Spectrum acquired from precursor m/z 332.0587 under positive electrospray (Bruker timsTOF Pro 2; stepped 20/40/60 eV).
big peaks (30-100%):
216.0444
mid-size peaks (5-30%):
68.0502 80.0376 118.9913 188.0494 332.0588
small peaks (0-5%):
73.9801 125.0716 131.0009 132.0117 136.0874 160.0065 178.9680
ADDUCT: [M+H]+
FORMULA: C11H14ClN5O3S
SMILES: n1oc(C2CCN(S(=O)(=O)c3c(Cl)cnn3C)C2)nc1C
